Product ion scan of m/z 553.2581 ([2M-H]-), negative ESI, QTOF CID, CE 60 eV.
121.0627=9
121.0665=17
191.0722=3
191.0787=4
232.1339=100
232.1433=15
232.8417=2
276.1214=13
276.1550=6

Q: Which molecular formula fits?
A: C15H19NO4
Q: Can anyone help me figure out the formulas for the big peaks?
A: 232.1339 C14H18NO2-, 121.0665 C8H9O-
Q: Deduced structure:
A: c1cc(COC)ccc1C(=O)N1CCCC(C(=O)O)C1
Q: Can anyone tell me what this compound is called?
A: 1-[4-(methoxymethyl)benzoyl]piperidine-3-carboxylic acid
